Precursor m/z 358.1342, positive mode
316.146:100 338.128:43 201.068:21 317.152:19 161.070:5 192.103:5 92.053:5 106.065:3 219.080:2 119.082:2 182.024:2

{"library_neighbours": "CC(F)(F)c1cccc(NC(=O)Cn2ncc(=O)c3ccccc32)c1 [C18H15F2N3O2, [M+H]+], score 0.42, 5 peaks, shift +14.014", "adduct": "[M+Na]+", "formula": "C17H19F2N3O2", "precursor_ion": "C17H19F2N3NaO2+", "fragments": "338.128 C17H18FN3NaO2+; 316.146 C17H19FN3O2+", "smiles": "Cc1ccc(-n2[nH]c(C(=O)N3CCCCC3C(F)F)cc2=O)cc1", "instrument": "Bruker timsTOF Pro 2", "collision_energy": "40 eV", "ccs": "190.5"}
